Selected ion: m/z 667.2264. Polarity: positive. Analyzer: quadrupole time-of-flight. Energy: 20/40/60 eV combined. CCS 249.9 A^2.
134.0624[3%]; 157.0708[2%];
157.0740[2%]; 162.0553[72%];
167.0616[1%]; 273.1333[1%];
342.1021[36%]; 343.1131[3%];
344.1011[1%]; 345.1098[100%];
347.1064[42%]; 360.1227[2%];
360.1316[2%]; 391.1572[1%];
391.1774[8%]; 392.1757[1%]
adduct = [2M+Na]+
formula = C15H19ClN4O2
smiles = CCCC(NC(=O)Cn1ncn(C)c1=O)c1ccc(Cl)cc1
